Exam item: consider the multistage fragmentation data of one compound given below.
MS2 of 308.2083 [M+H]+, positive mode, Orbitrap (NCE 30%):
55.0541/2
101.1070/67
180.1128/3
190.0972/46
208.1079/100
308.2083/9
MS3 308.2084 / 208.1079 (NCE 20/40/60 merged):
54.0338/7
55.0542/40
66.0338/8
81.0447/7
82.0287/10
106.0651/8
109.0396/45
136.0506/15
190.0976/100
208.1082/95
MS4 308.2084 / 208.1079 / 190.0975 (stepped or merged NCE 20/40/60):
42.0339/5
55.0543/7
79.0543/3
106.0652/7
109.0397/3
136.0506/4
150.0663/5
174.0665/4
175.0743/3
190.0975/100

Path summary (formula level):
C15H26N5O2+, minus C5H12N2 gives C10H14N3O2+, minus H2O gives C10H12N3O+
Question: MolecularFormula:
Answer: C15H25N5O2
Question: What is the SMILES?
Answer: COc1nccc(C(=O)NCC(C)(C)N2CCN(C)CC2)n1
